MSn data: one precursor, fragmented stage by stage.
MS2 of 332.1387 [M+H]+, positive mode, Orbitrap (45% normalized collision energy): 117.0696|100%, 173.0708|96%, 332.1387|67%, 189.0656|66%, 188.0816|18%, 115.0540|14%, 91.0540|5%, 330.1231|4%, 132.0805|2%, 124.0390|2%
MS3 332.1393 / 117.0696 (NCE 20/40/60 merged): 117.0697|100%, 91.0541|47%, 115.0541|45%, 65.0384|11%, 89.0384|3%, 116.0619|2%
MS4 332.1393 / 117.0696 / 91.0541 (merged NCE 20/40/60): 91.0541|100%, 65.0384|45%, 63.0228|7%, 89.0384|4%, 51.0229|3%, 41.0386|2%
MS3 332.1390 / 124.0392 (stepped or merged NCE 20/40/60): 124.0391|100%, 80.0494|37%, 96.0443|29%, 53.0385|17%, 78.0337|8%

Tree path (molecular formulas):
C20H18N3O2+, minus C11H9N3O2 gives C9H9+, minus C2H2 gives C7H7+
Q: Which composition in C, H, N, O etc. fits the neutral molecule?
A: C20H17N3O2
Q: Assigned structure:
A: CCc1nc2cc(-c3noc(C4(c5ccccc5)CC4)n3)ccc2o1
